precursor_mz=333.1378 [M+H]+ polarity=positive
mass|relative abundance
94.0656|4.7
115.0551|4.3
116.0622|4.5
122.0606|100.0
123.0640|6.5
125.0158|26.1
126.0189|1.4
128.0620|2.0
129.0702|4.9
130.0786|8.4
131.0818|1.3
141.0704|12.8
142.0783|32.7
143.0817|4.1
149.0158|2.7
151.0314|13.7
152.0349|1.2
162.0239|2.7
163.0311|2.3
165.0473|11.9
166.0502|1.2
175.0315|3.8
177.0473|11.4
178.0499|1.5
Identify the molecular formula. C18H21ClN2O2
Annotate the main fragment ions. 177.0473 C11H10Cl+, 165.0473 C10H10Cl+, 151.0314 C9H8Cl+, 142.0783 C11H10+, 141.0704 C11H9+, 130.0786 C10H10+, 125.0158 C7H6Cl+, 122.0606 C7H8NO+
Interpret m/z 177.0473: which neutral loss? C7H12N2O2
Can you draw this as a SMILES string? Cc1ccc(C(=O)N2CC(CO)C(c3ccc(Cl)cc3)C2)n1C
MS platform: Bruker timsTOF Pro 2
CE: 40 eV
